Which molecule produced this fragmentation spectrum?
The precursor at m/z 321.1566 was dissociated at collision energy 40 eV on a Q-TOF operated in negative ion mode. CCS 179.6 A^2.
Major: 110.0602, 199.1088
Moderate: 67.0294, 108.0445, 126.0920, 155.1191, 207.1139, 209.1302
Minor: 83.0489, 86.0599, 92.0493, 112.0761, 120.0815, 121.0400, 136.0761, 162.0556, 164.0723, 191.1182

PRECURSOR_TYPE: [M-H]-
What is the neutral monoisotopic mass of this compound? 322.1641
Formula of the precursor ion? C15H21N4O4-
How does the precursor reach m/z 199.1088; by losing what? C6H6N2O
Molecular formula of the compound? C15H22N4O4
Which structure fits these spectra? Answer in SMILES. CN(C)C(=O)C1CCC(C(=O)O)N(C(=O)CCn2cccn2)C1
